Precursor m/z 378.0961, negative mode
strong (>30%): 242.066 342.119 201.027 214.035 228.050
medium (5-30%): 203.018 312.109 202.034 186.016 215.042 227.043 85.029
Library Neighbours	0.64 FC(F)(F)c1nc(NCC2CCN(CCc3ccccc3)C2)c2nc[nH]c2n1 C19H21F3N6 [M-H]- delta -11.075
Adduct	[M+Cl]-
Formula	C14H16F3N5O2
Fragments	342.119 C14H15F3N5O2-, 242.066 C9H7F3N5-, 214.035 C7H3F3N5-
Smiles	c1nc2nc(C(F)(F)F)nc(N3CCOC4(CCCOC4)C3)c2[nH]1
Instrument	Orbitrap ID-X
Collision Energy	NCE 60
